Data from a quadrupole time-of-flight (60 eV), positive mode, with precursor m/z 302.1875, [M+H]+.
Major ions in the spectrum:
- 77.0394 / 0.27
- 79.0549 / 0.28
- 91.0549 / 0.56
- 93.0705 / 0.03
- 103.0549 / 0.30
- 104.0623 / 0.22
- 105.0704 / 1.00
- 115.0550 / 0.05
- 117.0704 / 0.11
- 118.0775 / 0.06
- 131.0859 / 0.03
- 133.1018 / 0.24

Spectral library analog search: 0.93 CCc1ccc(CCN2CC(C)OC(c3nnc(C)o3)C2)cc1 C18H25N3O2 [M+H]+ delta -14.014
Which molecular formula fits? C17H23N3O2
What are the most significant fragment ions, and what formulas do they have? 105.0704 C8H9+; 103.0549 C8H7+; 91.0549 C7H7+
Which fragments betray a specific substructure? 91.0549 = benzyl/tropylium; 77.0394 = phenyl
Library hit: 8-[(3-propylphenyl)methyl]-octahydro-1H-[1,4]diazino[1,2-a]pyrazine-3,4-dione
Structure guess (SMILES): CCCc1cccc(CN2CCN3C(=O)C(=O)NCC3C2)c1
